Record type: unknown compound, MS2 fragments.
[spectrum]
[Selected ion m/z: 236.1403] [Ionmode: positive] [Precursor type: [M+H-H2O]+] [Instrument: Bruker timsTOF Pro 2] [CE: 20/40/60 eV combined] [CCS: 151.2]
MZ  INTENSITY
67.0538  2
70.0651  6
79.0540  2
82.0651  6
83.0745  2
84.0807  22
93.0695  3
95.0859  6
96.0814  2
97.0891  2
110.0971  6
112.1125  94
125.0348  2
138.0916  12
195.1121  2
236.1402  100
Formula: C12H19N3O3
Smiles: Cc1nocc1NC(=O)N1CCCCC1C(C)O
